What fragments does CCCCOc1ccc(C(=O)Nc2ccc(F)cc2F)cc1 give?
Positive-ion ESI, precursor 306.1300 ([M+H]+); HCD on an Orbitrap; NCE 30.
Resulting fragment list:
strong (>30%): 121.028 [C7H5O2+] 177.091 [C11H13O2+]
medium (5-30%): 95.049 [C6H7O+] 306.131 [C17H18F2NO2+]
weak (<5%): 57.070 [C4H9+] 156.026 [C7H4F2NO+] 250.068 [C13H10F2NO2+]
